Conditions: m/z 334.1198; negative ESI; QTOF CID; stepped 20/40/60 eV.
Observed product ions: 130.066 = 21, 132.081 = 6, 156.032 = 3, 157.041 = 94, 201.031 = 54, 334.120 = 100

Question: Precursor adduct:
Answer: [M-H]-
Question: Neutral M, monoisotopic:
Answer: 335.1270
Question: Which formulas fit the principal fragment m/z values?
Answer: 201.031 C10H5N2O3-, 157.041 C9H5N2O-, 130.066 C9H8N-
Question: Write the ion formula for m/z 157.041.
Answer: C9H5N2O-
Question: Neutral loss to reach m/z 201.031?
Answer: C9H11N
Question: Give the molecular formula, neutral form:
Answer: C19H17N3O3
Question: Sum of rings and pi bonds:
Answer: 13
Question: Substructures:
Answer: amide, benzene ring, pyrimidine
Question: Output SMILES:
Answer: Cc1cccc2c1CCN2C(=O)Cn1c(=O)[nH]c2ccccc2c1=O
Question: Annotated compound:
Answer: 3-[2-(4-methyl-2,3-dihydro-1H-indol-1-yl)-2-oxoethyl]-1,2,3,4-tetrahydroquinazoline-2,4-dione
